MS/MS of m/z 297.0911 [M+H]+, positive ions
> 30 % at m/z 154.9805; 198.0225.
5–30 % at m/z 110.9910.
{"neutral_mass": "296.0831", "formula": "C13H16N2O4S", "fragments": "198.0225 C8H8NO3S+, 154.9805 C6H3O3S+, 110.9910 C5H3OS+", "smiles": "CC(C)C1C(=O)NCCN1C(=O)c1ccc(C(=O)O)s1", "instrument": "Bruker timsTOF Pro 2", "collision_energy": "40 eV", "ccs": "168.4"}
